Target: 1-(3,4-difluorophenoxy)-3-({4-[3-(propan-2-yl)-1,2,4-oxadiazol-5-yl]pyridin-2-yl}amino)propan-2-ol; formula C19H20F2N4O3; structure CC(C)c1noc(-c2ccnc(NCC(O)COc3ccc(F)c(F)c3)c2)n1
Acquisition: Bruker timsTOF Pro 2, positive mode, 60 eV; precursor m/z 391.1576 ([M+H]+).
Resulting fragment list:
strong (>30%): 106.053 [C6H6N2+] 118.053 [C7H6N2+] 131.061 [C8H7N2+] 132.067 133.040 [C7H5N2O+] 175.062 [C8H7N4O+] 187.062 [C9H7N4O+]
medium (5-30%): 78.034 [C5H4N+] 101.039 105.047 113.020 [C6H3F2+] 115.036 [C6H5F2+] 121.043 [C8H6F+] 141.051 [C8H7F2+] 145.041 146.036 147.043 [C9H7O2+] 148.050 [C7H6N3O+] 150.079 [C8H10N2O+] 201.077 [C10H9N4O+]
